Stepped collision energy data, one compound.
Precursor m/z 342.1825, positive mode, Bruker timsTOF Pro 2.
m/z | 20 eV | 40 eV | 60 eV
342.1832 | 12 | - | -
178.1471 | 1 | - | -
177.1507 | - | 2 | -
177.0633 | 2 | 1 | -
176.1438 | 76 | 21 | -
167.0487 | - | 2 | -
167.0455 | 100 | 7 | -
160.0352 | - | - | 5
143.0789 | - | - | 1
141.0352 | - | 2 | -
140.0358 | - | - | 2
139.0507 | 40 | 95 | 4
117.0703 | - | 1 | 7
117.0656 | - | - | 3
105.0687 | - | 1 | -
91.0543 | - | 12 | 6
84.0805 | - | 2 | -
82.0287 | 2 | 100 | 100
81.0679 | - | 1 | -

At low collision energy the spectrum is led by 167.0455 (C7H7N2O3+); at high energy, 82.0287 (C4H4NO+) takes over.
ADDUCT: [M+H]+
FRAGMENTS: 176.1438 C12H18N+; 167.0455 C7H7N2O3+; 139.0507 C6H7N2O2+; 91.0543 C7H7+; 82.0287 C4H4NO+
FORMULA: C19H23N3O3
SMILES: Cn1c(=O)ccn(CC(=O)N2CCCCC2Cc2ccccc2)c1=O
